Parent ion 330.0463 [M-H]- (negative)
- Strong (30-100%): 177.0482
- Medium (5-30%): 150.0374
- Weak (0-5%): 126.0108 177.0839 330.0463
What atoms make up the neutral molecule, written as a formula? C16H14ClN3OS. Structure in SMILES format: N#Cc1c(NC(=O)Nc2cccc(Cl)c2)sc2c1CCCC2. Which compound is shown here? 1-(3-chlorophenyl)-3-(3-cyano-4,5,6,7-tetrahydro-1-benzothiophen-2-yl)urea. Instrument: Orbitrap ID-X. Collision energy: 20% (normalized).
